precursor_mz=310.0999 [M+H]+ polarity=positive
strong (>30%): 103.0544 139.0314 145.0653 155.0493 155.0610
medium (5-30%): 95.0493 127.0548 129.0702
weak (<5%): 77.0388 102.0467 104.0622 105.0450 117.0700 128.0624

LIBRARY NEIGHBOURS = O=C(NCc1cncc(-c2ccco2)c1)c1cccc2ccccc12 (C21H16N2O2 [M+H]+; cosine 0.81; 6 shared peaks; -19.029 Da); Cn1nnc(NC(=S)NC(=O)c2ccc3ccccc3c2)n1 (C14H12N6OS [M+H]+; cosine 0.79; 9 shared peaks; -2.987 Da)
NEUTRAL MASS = 309.0920
FORMULA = C19H16ClNO
PRECURSOR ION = C19H17ClNO+
FRAGMENTS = 155.0493 C11H7O+, 139.0314 C8H8Cl+, 129.0702 C10H9+, 127.0548 C10H7+, 103.0544 C8H7+
SMILES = O=C(NCCc1cccc(Cl)c1)c1cccc2ccccc12
INSTRUMENT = Orbitrap ID-X
COLLISION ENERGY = NCE 60
